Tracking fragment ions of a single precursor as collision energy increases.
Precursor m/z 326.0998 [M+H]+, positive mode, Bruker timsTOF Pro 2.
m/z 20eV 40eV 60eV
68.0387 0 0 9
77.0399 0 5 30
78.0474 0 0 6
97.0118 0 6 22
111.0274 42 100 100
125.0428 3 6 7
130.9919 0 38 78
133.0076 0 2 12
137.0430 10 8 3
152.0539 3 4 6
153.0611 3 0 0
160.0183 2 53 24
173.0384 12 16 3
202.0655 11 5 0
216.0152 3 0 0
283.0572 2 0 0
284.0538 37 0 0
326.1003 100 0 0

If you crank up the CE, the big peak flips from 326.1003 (C14H20N3O2S2+) to 111.0274 (C6H7S+).
Major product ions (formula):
284.0538 C11H14N3O2S2+; 202.0655 C7H12N3O2S+; 133.0076 C3H5N2O2S+; 130.9919 C3H3N2O2S+; 111.0274 C6H7S+; 97.0118 C5H5S+
What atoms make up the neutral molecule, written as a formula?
C14H19N3O2S2
SMILES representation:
CC1c2ccsc2CCN1S(=O)(=O)c1cnn(C(C)C)c1
